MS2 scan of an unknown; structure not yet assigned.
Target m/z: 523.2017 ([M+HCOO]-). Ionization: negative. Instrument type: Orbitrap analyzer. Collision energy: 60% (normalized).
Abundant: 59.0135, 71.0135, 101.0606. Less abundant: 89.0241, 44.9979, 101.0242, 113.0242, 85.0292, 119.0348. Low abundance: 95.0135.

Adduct [M+HCOO]- -> M = 523.2017 - 44.9982 = 478.2035 Da
The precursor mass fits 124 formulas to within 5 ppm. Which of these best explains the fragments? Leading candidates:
C22H35FO8S -0.4 ppm, 100%
C18H26N10O6 -0.4 ppm, 100%
C18H34N6O5S2 +0.6 ppm, 100%
C27H36Cl2O3 -1.4 ppm, 100%
C21H34O12 -3.2 ppm, 100%
Rather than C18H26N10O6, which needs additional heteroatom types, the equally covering C21H34O12 is selected (-3.2 ppm, RDBE 5).
Proposed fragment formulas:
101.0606 C5H9O2-, loss of C17H26O12
89.0241 C3H5O3-, loss of C19H30O11
71.0135 C3H3O2-, loss of C19H32O12
59.0135 C2H3O2-, loss of C20H32O12; acetate or sugar cross-ring ion
44.9979 CHO2-, loss of C21H34O12
These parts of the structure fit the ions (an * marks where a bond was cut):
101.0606 *OC(=O)CC(C)C
Annotated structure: Kanokoside B (C21H34O12), CC(C)CC(=O)OC1OC=C(COC2OC(CO)C(O)C(O)C2O)C2CC(O)C(O)(CO)C12
A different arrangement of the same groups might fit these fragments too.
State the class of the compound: Lipids and lipid-like molecules > Prenol lipids > Terpene glycosides
